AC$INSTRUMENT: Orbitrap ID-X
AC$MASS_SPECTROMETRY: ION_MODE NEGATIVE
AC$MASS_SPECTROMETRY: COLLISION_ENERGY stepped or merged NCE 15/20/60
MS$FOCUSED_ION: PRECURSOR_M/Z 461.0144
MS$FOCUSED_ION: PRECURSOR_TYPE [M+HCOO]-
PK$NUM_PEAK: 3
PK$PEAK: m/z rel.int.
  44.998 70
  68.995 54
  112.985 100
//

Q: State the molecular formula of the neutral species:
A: C17H15Cl2FN2O3S
Q: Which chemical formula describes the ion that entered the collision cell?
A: C18H16Cl2FN2O5S-
Q: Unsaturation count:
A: 10
Q: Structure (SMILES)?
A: O=C(c1cccc(F)c1)N1CCN(S(=O)(=O)c2ccc(Cl)c(Cl)c2)CC1
